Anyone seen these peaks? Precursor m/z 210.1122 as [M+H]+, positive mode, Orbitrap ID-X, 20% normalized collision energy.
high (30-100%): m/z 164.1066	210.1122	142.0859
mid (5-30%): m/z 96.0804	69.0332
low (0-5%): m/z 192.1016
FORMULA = C11H15NO3
SMILES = O=C(O)C1C2CCC(C2)N1C(=O)C1CC1
